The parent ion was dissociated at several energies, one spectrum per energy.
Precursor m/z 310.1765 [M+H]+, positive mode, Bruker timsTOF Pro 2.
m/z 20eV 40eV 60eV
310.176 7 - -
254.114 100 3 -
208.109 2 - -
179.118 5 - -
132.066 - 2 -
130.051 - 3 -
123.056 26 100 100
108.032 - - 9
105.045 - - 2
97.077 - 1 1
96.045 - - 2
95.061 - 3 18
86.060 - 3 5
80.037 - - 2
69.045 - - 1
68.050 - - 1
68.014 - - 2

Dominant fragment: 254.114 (C11H16N3O4+) at low energy, 123.056 (C6H7N2O+) at high energy.
Fragments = 254.114 C11H16N3O4+; 123.056 C6H7N2O+; 95.061 C5H7N2+
Formula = C15H23N3O4
Smiles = CCc1c(C(=O)N2CCOC(C(=O)O)C2)cnn1C(C)(C)C
